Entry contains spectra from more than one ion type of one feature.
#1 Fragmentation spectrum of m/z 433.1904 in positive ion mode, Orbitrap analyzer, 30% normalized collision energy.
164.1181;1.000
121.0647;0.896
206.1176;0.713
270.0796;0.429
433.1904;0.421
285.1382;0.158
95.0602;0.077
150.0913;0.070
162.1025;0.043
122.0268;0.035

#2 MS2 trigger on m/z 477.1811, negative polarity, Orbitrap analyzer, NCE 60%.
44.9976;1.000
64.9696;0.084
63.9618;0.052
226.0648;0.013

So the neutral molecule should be 432.1831 from 433.1904 as [M+H]+; 432.1829 from 477.1811 as [M+HCOO]-.
Formula: C21H28N4O4S
Fragments: from the [M+HCOO]- precursor, 64.9696 HO2S-, 63.9618 O2S-
Smiles: COc1ccc(CC(=O)NCCCS(=O)(=O)N2CCN(c3ccccn3)CC2)cc1
